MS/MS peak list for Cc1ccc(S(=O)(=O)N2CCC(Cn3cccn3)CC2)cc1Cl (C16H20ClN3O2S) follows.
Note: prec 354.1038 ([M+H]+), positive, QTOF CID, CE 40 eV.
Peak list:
89.040(3)[C7H5+] 96.082(5)[C6H10N+] 97.089(7)[C6H11N+] 98.097(3)[C6H12N+] 125.016(100)[C7H6Cl+] 143.027(4) 153.022(18) 188.978(70)[C7H6ClO2S+] 218.004(5)[C8H9ClNO2S+] 232.020(2)[C9H11ClNO2S+] 286.067(71)[C13H17ClNO2S+]
